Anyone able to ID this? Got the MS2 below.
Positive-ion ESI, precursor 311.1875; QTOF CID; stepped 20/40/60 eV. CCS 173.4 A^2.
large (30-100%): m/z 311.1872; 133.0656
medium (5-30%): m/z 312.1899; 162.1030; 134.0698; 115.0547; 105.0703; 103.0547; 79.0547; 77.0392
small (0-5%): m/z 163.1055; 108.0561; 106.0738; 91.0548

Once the [M+H]+ adduct is accounted for, M = 311.1875 - 1.0073 = 310.1802 Da.
For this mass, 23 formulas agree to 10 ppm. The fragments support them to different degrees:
C15H23FN4O2 -0.9 ppm, 89%
C16H27N2O2P -2.6 ppm, 80%
C18H22N4O +2.8 ppm, 88%
C17H26O5 +7.1 ppm, 75%
C15H26N4OS -8.1 ppm, 88%
Fragment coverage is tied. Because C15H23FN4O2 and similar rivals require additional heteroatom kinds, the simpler C18H22N4O is chosen (+2.8 ppm; RDBE 10).
Product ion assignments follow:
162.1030 C9H12N3+, loss of C9H11NO
133.0656 C9H9O+, loss of C9H14N4
115.0547 C9H7+, loss of C9H16N4O
105.0703 C8H9+, loss of C10H14N4O
103.0547 C8H7+, loss of C10H16N4O
79.0547 C6H7+, loss of C12H16N4O
77.0392 C6H5+, loss of C12H18N4O; phenyl
Fragment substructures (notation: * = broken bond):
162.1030 *C1CCCN(c2ncccn2)C1
133.0656 *C(=O)c1ccccc1CC
105.0703 *c1ccccc1CC
103.0547 *c1ccccc1CC
Our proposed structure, CCc1ccccc1C(=O)NC1CCCN(c2ncccn2)C1, matches the formula C18H22N4O.
